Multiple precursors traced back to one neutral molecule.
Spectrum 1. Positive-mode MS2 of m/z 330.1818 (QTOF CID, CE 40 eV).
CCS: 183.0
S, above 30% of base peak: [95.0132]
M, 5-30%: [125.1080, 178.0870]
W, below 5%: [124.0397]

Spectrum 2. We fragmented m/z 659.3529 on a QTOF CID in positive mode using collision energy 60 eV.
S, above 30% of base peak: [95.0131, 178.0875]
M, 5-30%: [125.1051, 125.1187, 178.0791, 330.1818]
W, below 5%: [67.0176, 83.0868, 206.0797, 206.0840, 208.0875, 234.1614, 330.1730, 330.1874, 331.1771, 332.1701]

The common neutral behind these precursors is 329.1745 from 330.1818 as [M+H]+, 329.1728 from 659.3529 as [2M+H]+.
Formula: C18H23N3O3
Fragments: from the [2M+H]+ precursor, 330.1818 C18H24N3O3+; 178.0875 C10H12NO2+; 95.0131 C5H3O2+
Smiles: O=C(c1ccoc1)N1CCC(c2nc(C3CCCCC3)no2)CC1
